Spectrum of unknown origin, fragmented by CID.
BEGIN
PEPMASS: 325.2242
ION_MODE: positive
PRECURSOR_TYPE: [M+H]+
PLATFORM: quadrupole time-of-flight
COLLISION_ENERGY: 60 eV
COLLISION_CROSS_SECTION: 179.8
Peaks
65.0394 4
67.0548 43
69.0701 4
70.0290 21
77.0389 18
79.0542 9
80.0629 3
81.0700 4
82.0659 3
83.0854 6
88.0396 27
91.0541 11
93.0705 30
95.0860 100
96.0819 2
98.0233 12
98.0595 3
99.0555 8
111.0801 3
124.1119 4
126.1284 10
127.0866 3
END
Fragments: 95.0860 C7H11+; 93.0705 C7H9+; 67.0548 C5H7+
Formula: C16H28N4O3
Groups: alcohol, urea
Smiles: CC(C)c1noc(CCNC(=O)N(C)CC2CCCCC2O)n1
